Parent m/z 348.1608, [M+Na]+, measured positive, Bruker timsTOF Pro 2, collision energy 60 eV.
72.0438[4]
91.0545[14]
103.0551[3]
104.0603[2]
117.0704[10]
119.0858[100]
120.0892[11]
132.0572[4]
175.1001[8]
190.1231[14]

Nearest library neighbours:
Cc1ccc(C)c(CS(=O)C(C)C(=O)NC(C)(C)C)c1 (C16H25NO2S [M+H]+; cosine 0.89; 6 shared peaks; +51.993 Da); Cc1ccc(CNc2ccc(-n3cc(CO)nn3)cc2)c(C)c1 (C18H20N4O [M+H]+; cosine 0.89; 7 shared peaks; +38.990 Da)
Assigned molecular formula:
C17H27NO3S
Mass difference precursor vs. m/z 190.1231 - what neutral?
C5H11NaO2S
Are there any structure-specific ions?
91.0545 = benzyl/tropylium
Proposed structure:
Cc1ccc(C(C)C(=O)N(CCS(C)(=O)=O)C(C)(C)C)cc1
Assigned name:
N-tert-butyl-N-(2-methanesulfonylethyl)-2-(4-methylphenyl)propanamide
